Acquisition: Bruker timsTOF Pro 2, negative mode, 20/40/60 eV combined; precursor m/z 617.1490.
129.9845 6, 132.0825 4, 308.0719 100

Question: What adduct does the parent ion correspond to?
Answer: [2M-H]-
Question: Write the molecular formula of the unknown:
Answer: C13H15N3O4S
Question: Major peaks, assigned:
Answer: 132.0825 C9H10N-
Question: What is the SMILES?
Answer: CC(Cc1ccc(NS(=O)(=O)c2c[nH]cn2)cc1)C(=O)O
